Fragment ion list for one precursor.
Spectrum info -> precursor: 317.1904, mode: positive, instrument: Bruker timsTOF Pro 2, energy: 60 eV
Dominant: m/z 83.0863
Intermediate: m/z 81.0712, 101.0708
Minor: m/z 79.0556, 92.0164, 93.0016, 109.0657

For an [M+H]+ ion, the uncharged species has mass 317.1904 - 1.0073 = 316.1831 Da.
Mass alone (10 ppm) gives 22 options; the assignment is C15H28N2O3S, error +3.4 ppm, RDBE 3.
Reading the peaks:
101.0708 C4H9N2O+, loss of C11H20O2S
83.0863 C6H11+, loss of C9H18N2O3S
81.0712 C6H9+, loss of C9H20N2O3S
79.0556 C6H7+, loss of C9H22N2O3S
Correct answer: CN(C(=O)NCCS(=O)(=O)CC1CCC1)C1CCCCC1 with formula C15H28N2O3S
